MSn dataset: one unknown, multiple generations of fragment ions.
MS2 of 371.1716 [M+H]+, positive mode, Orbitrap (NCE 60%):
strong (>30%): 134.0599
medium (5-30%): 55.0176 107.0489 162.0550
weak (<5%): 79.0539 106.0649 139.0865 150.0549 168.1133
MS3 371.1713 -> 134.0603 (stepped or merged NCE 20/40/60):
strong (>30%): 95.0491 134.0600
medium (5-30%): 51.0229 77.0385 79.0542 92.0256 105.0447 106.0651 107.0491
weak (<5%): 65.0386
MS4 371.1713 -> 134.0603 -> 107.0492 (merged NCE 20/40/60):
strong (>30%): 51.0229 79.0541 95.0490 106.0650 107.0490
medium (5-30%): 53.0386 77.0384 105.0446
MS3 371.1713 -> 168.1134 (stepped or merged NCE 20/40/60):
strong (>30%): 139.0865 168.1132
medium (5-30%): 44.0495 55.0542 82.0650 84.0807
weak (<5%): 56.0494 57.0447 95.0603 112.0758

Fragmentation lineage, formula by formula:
C19H23N4O4+ -(C11H15N3O3)-> C8H8NO+ -(CHN)-> C7H7O+
C19H23N4O4+ -(C11H9NO3)-> C8H14N3O+
Q: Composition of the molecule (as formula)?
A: C19H22N4O4
Q: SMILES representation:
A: Cc1noc(C2CCCN(C(=O)CCN3C(=O)COc4ccccc43)C2)n1
